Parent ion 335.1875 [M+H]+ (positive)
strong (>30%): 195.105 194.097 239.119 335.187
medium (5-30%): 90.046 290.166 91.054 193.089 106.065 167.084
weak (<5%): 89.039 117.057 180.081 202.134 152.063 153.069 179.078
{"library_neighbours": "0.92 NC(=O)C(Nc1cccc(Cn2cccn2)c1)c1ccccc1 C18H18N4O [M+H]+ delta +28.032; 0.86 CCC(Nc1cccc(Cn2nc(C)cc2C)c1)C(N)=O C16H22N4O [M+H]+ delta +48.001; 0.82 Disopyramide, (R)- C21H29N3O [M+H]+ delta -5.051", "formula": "C20H22N4O", "fragments": "290.166 C19H20N3+, 239.119 C15H15N2O+, 195.105 C14H13N+, 194.097 C14H12N+, 90.046 C7H6+", "neutral_losses": "CH3NO (formamide (or NH3 + CO)) to 290.166", "smiles": "Cc1cc(C)n(Cc2cccc(NC(C(N)=O)c3ccccc3)c2)n1", "name": "2-({3-[(3,5-dimethyl-1H-pyrazol-1-yl)methyl]phenyl}amino)-2-phenylacetamide", "instrument": "Bruker timsTOF Pro 2", "collision_energy": "stepped 20/40/60 eV", "ccs": "180.5"}
